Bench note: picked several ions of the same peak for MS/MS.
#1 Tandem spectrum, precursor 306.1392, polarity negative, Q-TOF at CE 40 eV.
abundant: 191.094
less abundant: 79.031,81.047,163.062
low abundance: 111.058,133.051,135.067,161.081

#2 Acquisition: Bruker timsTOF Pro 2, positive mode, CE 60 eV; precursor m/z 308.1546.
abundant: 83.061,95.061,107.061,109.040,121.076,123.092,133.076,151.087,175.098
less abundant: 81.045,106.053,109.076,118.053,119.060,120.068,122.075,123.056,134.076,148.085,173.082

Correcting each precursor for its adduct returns 307.1465 from 306.1392 as [M-H]-; 307.1473 from 308.1546 as [M+H]+.
Molecular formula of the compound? C14H21N5OS
Which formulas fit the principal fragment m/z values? from the [M+H]+ precursor, 151.087 C8H11N2O+, 121.076 C7H9N2+, 109.040 C5H5N2O+, 95.061 C5H7N2+, 83.061 C4H7N2+
SMILES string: Cn1ccnc1C1OCCC1Nc1nc(C(C)(C)C)ns1
